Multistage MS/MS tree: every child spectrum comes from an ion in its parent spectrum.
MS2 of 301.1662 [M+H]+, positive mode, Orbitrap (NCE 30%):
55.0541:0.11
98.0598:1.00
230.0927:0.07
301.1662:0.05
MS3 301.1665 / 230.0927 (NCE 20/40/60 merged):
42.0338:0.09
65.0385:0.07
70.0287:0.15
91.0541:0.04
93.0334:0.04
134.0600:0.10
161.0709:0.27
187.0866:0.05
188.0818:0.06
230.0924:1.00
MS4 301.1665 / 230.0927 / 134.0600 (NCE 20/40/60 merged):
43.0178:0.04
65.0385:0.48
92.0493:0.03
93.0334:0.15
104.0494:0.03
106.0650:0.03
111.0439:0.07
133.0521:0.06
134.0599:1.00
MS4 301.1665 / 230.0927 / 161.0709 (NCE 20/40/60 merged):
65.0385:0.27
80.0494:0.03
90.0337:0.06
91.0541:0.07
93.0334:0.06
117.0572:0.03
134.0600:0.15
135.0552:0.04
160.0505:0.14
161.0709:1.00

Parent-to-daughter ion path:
C16H21N4O2+, minus C4H9N gives C12H12N3O2+, minus C4H4N2O gives C8H8NO+
C16H21N4O2+, minus C4H9N gives C12H12N3O2+, minus C3H3NO gives C9H9N2O+
Formula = C16H20N4O2
Smiles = O=C(N1CCCC1)N1CCN(c2nc3ccccc3o2)CC1
